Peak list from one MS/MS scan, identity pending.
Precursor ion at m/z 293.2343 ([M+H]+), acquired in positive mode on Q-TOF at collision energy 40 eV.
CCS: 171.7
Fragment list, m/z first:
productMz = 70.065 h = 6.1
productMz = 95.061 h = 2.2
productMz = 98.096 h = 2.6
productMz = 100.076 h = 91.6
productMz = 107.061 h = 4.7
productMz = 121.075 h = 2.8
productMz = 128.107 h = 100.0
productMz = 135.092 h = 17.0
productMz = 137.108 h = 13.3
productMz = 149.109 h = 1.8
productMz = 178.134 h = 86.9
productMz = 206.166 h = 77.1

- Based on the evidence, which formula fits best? C16H28N4O
- SMILES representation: Cn1nccc1C1CCN(CCCN2CCOCC2)CC1
